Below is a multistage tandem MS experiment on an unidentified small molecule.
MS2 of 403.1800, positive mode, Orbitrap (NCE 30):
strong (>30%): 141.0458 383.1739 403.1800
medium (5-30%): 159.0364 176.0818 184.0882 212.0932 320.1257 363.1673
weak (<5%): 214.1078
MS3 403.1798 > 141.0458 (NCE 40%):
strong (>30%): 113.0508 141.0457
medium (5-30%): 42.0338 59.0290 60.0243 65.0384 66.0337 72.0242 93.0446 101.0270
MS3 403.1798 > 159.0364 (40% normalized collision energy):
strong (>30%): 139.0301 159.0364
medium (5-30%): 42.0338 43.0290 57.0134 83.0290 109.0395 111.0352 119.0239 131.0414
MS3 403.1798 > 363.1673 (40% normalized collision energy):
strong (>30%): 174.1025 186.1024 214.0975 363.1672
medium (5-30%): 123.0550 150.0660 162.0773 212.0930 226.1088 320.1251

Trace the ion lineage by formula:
C18H21F2N8O+ -(C12H15FN6)-> C6H6FN2O+
C18H21F2N8O+ -(C12H16N6)-> C6H5F2N2O+
C18H21F2N8O+ -(F2H2)-> C18H19N8O+
Question: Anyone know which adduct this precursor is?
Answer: [M+H]+
Question: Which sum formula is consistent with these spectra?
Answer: C18H20F2N8O
Question: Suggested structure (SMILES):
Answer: Cn1cc(C(=O)N2CC3CN(c4ncnc5c4ncn5C)CC3C2)c(C(F)F)n1
